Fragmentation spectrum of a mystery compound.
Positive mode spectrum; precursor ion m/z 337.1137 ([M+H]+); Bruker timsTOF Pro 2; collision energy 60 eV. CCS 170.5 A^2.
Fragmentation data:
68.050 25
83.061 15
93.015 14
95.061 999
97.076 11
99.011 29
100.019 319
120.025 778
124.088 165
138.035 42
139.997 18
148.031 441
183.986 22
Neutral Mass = 336.1056
Formula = C15H17FN4O2S
Rdbe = 9
Smiles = c1(CN(CCC)S(=O)(=O)c2cccc(F)c2C#N)cnn(C)c1
